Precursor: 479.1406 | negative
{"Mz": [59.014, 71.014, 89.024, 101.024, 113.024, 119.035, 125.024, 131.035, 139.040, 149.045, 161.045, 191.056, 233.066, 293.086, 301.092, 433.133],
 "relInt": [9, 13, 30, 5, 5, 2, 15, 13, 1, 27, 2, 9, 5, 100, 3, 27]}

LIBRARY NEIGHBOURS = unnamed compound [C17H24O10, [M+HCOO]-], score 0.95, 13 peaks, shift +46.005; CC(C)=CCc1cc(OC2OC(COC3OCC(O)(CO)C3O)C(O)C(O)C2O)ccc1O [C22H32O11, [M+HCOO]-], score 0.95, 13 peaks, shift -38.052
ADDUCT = [M+HCOO]-
FORMULA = C18H26O12
PRECURSOR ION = C19H27O14-
FRAGMENTS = 433.133 C18H25O12-; 293.086 C11H17O9-; 89.024 C3H5O3-
NEUTRAL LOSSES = CH2O2 (formic acid from the adduct) to 433.133
DIAGNOSTIC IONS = 113.024 = hexuronic-acid or hexose ring fragment; 59.014 = acetate or sugar cross-ring ion
CLASS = Organooxygen compounds / Carbohydrates and carbohydrate conjugates
SMILES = COc1cc(OC2OC(COC3OCC(O)C(O)C3O)C(O)C(O)C2O)ccc1O
NAME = 2-(4-Hydroxy-3-methoxyphenoxy)-6-[(3,4,5-trihydroxyoxan-2-yl)oxymethyl]oxane-3,4,5-triol
INSTRUMENT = Orbitrap ID-X
COLLISION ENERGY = 20% (normalized)
